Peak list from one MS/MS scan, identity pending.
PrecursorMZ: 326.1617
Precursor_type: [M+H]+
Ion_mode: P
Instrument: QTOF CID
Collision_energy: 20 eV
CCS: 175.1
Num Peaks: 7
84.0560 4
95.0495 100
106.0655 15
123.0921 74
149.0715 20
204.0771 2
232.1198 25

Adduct [M+H]+ -> M = 326.1617 - 1.0073 = 325.1544 Da
Mass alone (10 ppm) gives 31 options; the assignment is C17H19N5O2, error +1.7 ppm, RDBE 11.
Interpretation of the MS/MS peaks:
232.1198 C11H14N5O+, loss of C6H6O
149.0715 C8H9N2O+, loss of C9H11N3O
123.0921 C7H11N2+, loss of C10H9N3O2
106.0655 C7H8N+, loss of C10H12N4O2
95.0495 C6H7O+, loss of C11H13N5O
The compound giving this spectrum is 3-{1-[(5-methylfuran-2-yl)methyl]-1H-pyrazol-5-yl}-1-[1-(pyridin-2-yl)ethyl]urea, C17H19N5O2, SMILES Cc1ccc(Cn2nccc2NC(=O)NC(C)c2ccccn2)o1.
